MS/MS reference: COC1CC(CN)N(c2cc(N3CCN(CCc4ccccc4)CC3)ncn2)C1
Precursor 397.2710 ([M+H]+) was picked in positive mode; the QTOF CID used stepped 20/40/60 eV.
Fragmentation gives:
MZ	105.0701	149.0829	204.1269	219.1241	233.1392	250.1660	261.1706	288.1810	324.1824	348.2187	380.2441	397.2720
Relative	5	5	8	25	15	16	9	4	10	5	68	100
CCS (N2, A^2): 209.7
